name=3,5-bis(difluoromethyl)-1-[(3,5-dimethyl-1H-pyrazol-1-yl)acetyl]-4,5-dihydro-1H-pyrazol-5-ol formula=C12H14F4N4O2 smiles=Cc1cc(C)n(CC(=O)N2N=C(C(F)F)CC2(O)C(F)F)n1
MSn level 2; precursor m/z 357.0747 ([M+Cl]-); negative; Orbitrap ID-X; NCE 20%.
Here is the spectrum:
153.066 23
167.023 106 C5H3F4N2-
281.084 185 C12H11F2N4O2-
321.097 999 C12H13F4N4O2-
